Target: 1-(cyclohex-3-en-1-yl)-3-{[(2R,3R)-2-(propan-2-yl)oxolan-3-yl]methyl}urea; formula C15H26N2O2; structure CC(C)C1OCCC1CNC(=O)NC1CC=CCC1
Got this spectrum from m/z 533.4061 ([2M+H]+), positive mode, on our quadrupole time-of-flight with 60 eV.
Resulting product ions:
mass: 67.0544; intensity: 135
mass: 81.0703; intensity: 290
mass: 83.0853; intensity: 270
mass: 97.1032; intensity: 48
mass: 98.0977; intensity: 61
mass: 109.1021; intensity: 1000
mass: 126.1285; intensity: 91
mass: 127.1117; intensity: 189
mass: 141.1045; intensity: 75
mass: 144.1394; intensity: 558
CCS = 241.7
